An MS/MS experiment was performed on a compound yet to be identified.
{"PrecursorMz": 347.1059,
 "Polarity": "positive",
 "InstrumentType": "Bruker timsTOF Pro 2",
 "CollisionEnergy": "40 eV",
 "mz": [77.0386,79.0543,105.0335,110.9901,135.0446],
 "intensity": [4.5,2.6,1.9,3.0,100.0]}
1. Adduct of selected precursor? [M+H]+
2. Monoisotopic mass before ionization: 346.0987
3. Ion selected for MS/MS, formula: C17H19N2O4S+
4. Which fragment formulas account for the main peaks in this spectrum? 135.0446 C8H7O2+; 77.0386 C6H5+
5. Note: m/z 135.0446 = C8H7O2+
6. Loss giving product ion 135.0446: C9H12N2O2S
7. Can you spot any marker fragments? 135.0446 = methylenedioxybenzyl or methoxybenzoyl; 77.0386 = phenyl
8. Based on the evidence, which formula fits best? C17H18N2O4S
9. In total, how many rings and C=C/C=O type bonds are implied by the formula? 10
10. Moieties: amide, benzene ring, thiophene
11. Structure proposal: CN(Cc1ccc2c(c1)OCO2)C(=O)CCNC(=O)c1cccs1
